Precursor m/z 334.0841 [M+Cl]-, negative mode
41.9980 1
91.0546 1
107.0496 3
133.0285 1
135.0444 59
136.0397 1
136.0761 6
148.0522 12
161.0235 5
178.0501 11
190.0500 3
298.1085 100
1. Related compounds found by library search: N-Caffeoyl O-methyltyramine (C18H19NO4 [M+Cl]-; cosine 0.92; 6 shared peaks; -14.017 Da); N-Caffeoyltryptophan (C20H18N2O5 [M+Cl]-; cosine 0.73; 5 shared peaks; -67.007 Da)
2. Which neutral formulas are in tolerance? C15H19F2NOS (-2.8 ppm), C17H17NO4 (-3.5 ppm), C11H22ClNO6 (+3.8 ppm), C9H19ClFN5O3 (-4.5 ppm); 18 CHNOPSFCl formulas within 5 ppm
3. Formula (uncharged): C17H17NO4
4. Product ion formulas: 298.1085 C17H16NO4-; 178.0501 C9H8NO3-; 135.0444 C8H7O2-
5. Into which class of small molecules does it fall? Phenylpropanoids and polyketides / Cinnamic acids and derivatives
6. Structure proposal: C(=Cc1ccc(O)c(O)c1)C(=O)NCCc1ccc(O)cc1
7. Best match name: n-trans-caffeoyltyramine
8. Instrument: Orbitrap ID-X
9. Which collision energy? merged NCE 15/20/60
